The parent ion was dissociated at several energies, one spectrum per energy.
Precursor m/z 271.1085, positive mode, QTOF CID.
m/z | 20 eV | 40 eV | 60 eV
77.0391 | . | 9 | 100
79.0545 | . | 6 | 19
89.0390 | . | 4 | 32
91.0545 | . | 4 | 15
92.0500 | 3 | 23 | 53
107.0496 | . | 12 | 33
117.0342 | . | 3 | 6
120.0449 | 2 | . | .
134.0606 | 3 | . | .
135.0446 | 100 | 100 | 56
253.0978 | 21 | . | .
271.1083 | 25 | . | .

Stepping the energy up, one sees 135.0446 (C8H7O2+) lose its lead to 77.0391 (C6H5+).
Which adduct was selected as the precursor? [M+H]+. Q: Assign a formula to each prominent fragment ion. 253.0978 C15H13N2O2+, 135.0446 C8H7O2+, 107.0496 C7H7O+, 92.0500 C6H6N+, 91.0545 C7H7+, 89.0390 C7H5+, 79.0545 C6H7+, 77.0391 C6H5+. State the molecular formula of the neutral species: C15H14N2O3. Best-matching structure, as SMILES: Cc1cccc(C(=O)NCc2cccc(C(=O)O)c2)n1.
